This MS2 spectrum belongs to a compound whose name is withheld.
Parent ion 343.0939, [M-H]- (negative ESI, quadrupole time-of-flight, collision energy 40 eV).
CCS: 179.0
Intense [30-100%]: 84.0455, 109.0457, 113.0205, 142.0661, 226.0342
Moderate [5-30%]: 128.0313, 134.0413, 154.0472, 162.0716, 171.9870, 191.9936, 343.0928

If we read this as [M-H]-, the neutral should be 343.0939 + 1.0073 = 344.1012 Da.
Formula: C15H18F2N2O3S, +1.6 ppm, RDBE 7 (one of 94 candidates at 10 ppm).
Peak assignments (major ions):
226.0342 C10H9FNO2S-, loss of C5H8FNO
191.9936 C6H4F2NO2S-, loss of C9H13NO
171.9870 C6H3FNO2S-, loss of C9H14FNO
113.0205 C6H3F2-, loss of C9H14N2O3S
84.0455 C4H6NO-, loss of C11H11F2NO2S
Putative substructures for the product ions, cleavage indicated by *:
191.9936 *NS(=O)(=O)c1cccc(F)c1F
113.0205 *c1cccc(F)c1F
84.0455 *N(*)C(=O)C1CC1
The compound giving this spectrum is N-(1-cyclopropanecarbonylpiperidin-4-yl)-2,3-difluorobenzene-1-sulfonamide, C15H18F2N2O3S, SMILES O=C(C1CC1)N1CCC(NS(=O)(=O)c2cccc(F)c2F)CC1.
